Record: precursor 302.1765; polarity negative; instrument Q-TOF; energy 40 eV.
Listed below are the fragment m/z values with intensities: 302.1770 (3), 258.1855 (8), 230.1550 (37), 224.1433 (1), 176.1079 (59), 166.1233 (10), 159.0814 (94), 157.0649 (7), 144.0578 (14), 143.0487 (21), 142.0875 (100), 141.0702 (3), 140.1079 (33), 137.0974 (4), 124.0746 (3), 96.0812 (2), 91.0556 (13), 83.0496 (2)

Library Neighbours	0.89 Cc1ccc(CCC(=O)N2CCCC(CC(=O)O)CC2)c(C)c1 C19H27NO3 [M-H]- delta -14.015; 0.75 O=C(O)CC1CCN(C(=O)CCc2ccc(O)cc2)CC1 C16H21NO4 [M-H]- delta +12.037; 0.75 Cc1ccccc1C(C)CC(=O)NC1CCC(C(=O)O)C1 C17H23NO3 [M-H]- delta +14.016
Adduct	[M-H]-
Candidate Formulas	C18H25NO3 (+1.1 ppm), C8H23F2N7O3 (+2.4 ppm), C15H26FNO4 (-2.7 ppm), C13H25F4NO2 (+5.4 ppm); 12 CHNOPSFCl formulas within 10 ppm
Formula	C18H25NO3
Smiles	Cc1ccccc1C(C)CC(=O)N1CCC(CC(=O)O)CC1
